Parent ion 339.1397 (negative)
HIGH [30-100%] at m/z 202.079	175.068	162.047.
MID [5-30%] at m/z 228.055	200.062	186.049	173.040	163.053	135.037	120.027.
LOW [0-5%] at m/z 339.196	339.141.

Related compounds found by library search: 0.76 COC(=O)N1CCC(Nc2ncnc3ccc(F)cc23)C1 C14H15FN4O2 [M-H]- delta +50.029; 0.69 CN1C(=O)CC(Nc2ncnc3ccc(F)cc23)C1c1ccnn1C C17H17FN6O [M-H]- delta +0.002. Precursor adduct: [M-H]-. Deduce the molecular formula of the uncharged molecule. C17H17FN6O. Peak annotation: 202.079 C11H9FN3-, 186.049 C10H5FN3-, 175.068 C10H8FN2-, 162.047 C8H5FN3-. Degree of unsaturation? 12. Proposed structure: Cn1nccc1C1NC(=O)CCC1Nc1ncnc2ccc(F)cc12. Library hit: (5R,6R)-5-[(6-fluoroquinazolin-4-yl)amino]-6-(1-methyl-1H-pyrazol-5-yl)piperidin-2-one. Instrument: Bruker timsTOF Pro 2. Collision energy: 40 eV. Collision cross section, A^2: 186.6.
